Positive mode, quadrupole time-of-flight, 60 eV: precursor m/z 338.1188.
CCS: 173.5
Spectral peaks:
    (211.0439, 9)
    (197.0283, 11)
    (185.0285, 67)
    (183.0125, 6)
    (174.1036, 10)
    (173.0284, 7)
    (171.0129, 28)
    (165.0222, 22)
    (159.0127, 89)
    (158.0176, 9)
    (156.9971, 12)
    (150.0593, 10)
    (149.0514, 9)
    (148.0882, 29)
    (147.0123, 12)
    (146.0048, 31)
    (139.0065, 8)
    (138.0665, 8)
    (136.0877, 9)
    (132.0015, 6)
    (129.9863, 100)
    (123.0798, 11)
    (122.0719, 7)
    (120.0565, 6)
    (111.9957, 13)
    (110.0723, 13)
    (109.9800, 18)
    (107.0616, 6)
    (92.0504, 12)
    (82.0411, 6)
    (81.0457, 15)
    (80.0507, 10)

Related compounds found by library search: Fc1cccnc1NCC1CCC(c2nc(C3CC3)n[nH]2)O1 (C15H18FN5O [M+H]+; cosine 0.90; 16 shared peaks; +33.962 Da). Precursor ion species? [M+H]+. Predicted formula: C15H17ClFN5O. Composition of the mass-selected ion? C15H18ClFN5O+. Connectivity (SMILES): Fc1cc(Cl)cnc1NCC1CCC(c2nc(C3CC3)n[nH]2)O1.
